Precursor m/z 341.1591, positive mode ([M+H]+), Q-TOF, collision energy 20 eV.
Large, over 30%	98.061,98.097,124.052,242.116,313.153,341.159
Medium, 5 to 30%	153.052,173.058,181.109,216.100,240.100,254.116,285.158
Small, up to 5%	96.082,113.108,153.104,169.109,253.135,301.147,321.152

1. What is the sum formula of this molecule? C16H19F3N4O
2. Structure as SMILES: CCN(CCc1ccc(C(F)(F)F)cc1)C(=O)c1nnn(C)c1C
